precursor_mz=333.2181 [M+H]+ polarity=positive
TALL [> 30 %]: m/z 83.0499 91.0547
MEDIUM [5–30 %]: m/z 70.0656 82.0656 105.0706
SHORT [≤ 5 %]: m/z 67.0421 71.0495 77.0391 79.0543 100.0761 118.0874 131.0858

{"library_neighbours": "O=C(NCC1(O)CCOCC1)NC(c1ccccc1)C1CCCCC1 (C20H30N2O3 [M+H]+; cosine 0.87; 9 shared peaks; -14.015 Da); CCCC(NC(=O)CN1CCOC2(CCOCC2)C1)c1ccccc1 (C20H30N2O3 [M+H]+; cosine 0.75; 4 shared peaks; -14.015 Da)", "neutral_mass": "332.2100", "candidate_formulas": "C17H33O4P (-2.5 ppm), C19H28N2O3 (+2.5 ppm), C9H26F2N8O3 (+3.7 ppm), C17H25FN6 (-5.0 ppm), C14H29ClN6O (+5.1 ppm); 19 CHNOPSFCl formulas within 10 ppm", "formula": "C19H28N2O3", "precursor_ion": "C19H29N2O3+", "smiles": "C1(O)(CNC(=O)NCC2(Cc3ccccc3)CCCC2)CCOC1", "name": "1-[(1-benzylcyclopentyl)methyl]-3-[(3-hydroxyoxolan-3-yl)methyl]urea", "instrument": "Bruker timsTOF Pro 2", "collision_energy": "60 eV", "ccs": "263.8"}
